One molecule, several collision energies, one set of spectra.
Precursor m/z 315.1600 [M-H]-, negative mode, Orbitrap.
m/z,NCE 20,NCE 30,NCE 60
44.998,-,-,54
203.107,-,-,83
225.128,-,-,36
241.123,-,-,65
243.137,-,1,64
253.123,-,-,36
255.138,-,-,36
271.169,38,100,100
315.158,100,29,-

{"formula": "C19H24O4", "smiles": "C=CC1(C)C=C2C(=O)OC(=O)C3=C(CCCC3(C)C)C2(O)CC1"}
